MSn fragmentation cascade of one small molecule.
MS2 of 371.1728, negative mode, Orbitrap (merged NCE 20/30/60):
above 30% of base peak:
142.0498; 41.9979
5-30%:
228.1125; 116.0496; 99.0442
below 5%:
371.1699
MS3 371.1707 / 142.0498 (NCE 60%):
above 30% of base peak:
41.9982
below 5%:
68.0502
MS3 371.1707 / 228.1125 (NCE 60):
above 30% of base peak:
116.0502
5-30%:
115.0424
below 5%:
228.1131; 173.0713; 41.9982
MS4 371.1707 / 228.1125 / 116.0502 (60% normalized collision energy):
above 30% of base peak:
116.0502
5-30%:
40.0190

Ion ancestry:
C19H23N4O4-, minus C6H9NO3 gives C13H14N3O-, minus C5H8N2O gives C8H6N-
Adduct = [M-H]-
Formula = C19H24N4O4
Smiles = CC(C)C(NC(=O)N1CCN(C(=O)c2cc3ccccc3[nH]2)CC1)C(=O)O
